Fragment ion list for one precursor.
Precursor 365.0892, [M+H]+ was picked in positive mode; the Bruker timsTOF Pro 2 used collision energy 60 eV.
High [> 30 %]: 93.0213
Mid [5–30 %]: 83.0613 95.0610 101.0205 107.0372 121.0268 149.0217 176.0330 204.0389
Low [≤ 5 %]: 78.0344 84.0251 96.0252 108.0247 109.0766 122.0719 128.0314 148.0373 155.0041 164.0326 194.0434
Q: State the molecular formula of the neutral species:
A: C13H15F3N4O3S
Q: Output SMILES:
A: FC(F)(F)COc1ccc(S(=O)(=O)NCCn2cc(C)cn2)cn1
